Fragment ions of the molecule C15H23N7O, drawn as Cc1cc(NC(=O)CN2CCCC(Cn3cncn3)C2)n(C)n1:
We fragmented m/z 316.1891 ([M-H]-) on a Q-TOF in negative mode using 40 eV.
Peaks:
**small peaks (below 5%)** 138.0669 [C6H8N3O-]; 150.1024 [C8H12N3-]; 179.0936 [C8H11N4O-]; 289.1775 [C14H21N6O-]
**mid-size peaks (5-30%)** 95.0494 [C6H7O-]; 108.0566 [C5H6N3-]; 150.0665 [C7H8N3O-]
**big peaks (above 30% of base peak)** 68.0262 [C2H2N3-]; 110.0722 [C5H8N3-]; 247.1570 [C13H19N4O-]; 316.1895 [C15H22N7O-]
CCS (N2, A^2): 182.3
